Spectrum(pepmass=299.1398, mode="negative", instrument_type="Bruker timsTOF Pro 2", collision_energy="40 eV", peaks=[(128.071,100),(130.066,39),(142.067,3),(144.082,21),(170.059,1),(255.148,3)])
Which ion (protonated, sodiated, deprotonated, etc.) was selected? [M-H]-
Which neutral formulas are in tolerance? C17H20N2O3 (-1.1 ppm), C13H24F3O2P (+1.6 ppm), C11H21N6O2P (+2.4 ppm), C15H19F3N2O (+7.1 ppm); 31 CHNOPSFCl formulas within 10 ppm
What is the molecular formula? C17H20N2O3
The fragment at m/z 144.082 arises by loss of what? C7H9NO3
SMILES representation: Cc1cn(CC(=O)N2CCC(C(=O)O)CC2)c2ccccc12
